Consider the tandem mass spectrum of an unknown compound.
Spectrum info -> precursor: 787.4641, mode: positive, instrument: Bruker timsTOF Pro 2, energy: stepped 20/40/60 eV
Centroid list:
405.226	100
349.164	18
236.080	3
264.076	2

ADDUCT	[2M+Na]+
NEUTRAL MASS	382.2369
FRAGMENTS	405.226 C22H30N4NaO2+; 349.164 C18H22N4NaO2+
FORMULA	C22H30N4O2
RDBE	10
SMILES	CC(C)(C)n1nccc1C(=O)NC(Cc1ccccc1)C(=O)N1CCCCC1
